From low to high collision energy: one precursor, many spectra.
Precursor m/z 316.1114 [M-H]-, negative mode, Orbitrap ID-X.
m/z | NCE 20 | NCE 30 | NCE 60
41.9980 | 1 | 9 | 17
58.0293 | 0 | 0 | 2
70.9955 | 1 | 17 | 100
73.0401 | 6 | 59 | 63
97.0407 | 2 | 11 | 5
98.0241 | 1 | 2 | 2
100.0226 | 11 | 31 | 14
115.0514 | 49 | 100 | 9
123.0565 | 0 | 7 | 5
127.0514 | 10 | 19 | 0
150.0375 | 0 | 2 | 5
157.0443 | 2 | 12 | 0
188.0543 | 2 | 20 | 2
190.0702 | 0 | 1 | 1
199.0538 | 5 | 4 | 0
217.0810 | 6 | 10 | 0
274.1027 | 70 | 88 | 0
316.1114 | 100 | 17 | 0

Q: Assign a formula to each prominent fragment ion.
274.1027 C14H16N3OS-, 188.0543 C11H10NS-, 157.0443 C6H9N2OS-, 127.0514 C5H7N2O2-, 115.0514 C4H7N2O2-, 100.0226 C4H6NS-, 97.0407 C4H5N2O-, 73.0401 C2H5N2O-
Formula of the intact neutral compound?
C16H19N3O2S
Output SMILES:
CC(=O)NCC(=O)NCc1sc(-c2ccccc2C)nc1C
